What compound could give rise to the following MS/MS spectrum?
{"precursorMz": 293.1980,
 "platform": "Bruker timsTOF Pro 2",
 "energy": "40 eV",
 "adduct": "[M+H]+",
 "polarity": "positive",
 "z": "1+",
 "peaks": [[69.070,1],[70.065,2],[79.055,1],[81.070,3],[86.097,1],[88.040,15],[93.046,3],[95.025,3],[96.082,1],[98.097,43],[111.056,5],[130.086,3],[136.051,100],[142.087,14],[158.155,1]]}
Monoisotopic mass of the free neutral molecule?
292.1899
Determine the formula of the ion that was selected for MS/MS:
C15H25N4O2+
Exercise: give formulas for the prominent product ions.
142.087 C7H12NO2+; 136.051 C6H6N3O+; 98.097 C6H12N+
Give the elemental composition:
C15H24N4O2
Functional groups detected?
urea; pyrimidine
Structure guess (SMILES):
CCCOC1CCCN(C(=O)Nc2ccnc(C)n2)CC1
